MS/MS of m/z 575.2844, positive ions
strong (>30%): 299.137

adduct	[2M+Na]+
neutral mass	276.1474
formula	C15H20N2O3
fragments	299.137 C15H20N2NaO3+
instrument	Bruker timsTOF Pro 2
collision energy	20 eV
ccs	247.0
